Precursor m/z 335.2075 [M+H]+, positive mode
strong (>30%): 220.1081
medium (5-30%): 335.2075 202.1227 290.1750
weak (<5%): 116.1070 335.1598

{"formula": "C17H26N4O3", "smiles": "CC1CN(C(=O)NCc2cccc(N3CCOCC3)n2)C(C)CO1", "instrument": "Orbitrap ID-X", "collision_energy": "NCE 20"}
